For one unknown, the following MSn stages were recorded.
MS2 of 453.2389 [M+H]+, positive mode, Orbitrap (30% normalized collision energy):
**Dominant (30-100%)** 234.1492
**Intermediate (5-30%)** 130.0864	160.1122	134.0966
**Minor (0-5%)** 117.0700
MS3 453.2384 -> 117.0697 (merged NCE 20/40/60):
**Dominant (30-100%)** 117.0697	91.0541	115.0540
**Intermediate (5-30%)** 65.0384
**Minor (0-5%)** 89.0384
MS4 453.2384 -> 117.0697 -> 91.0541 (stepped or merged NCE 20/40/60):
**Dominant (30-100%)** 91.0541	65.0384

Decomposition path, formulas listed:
C26H33N2O5+ -(C17H24N2O5)-> C9H9+ -(C2H2)-> C7H7+
Q: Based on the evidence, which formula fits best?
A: C26H32N2O5
Q: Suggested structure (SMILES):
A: CCOC(=O)C(CCc1ccccc1)NC(C)C(=O)N(CC(=O)O)C1Cc2ccccc2C1
Q: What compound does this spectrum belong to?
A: Delapril
